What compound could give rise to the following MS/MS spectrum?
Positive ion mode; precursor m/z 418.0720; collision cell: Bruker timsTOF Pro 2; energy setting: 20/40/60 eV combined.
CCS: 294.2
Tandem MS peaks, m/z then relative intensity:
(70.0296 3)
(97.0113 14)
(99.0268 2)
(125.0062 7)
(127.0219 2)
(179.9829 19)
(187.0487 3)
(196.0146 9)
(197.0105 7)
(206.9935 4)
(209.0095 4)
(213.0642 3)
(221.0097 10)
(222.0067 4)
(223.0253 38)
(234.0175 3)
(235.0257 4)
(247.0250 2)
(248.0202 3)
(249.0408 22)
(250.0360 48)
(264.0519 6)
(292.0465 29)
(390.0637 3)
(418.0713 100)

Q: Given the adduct [M+H]+, what is the neutral mass? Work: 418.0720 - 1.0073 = 417.0647 Da.
Elemental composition C16H15ClF3N5OS (+2.2 ppm, RDBE 10), picked from 247 formulas within 10 ppm.
Candidate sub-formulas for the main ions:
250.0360 C9H8ClF3N3+, loss of C7H8N2OS
249.0408 C10H9ClF3N2+, loss of C6H7N3OS
209.0095 C7H5ClF3N2+, loss of C9H11N3OS
206.9935 C7H3ClF3N2+, loss of C9H13N3OS
179.9829 C6H2ClF3N+, loss of C10H14N4OS
Interpreted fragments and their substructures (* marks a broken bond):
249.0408 *CCN(CC*)c1ncc(C(F)(F)F)cc1Cl
179.9829 *c1ncc(C(F)(F)F)cc1Cl
Hit: 1-[3-chloro-5-(trifluoromethyl)pyridin-2-yl]-4-(4-cyclopropyl-1,2,3-thiadiazole-5-carbonyl)piperazine, C16H15ClF3N5OS, O=C(c1snnc1C1CC1)N1CCN(c2ncc(C(F)(F)F)cc2Cl)CC1
